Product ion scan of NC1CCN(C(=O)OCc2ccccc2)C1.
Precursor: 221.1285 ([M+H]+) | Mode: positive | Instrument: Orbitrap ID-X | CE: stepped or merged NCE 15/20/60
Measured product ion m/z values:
221.1289 11 / 177.1388 10 / 160.1121 4 / 91.0540 100 / 85.0759 3 / 65.0383 5
